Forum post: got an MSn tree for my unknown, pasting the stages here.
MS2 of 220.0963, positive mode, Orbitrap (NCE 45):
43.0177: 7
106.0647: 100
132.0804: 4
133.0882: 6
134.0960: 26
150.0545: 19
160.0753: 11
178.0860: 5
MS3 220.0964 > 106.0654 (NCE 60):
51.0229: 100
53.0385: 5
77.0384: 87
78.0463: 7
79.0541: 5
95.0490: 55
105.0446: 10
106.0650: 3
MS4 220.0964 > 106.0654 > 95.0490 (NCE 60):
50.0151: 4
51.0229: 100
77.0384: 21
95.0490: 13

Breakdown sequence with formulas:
C12H14NO3+ -(C5H6O3)-> C7H8N+
1. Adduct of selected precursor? [M+H]+
2. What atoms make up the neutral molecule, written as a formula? C12H13NO3
3. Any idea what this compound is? 1-acetyl-1,2,3,4-tetrahydroquinoline-6-carboxylic acid
4. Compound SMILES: C1CCN(C(C)=O)c2ccc(C(=O)O)cc21
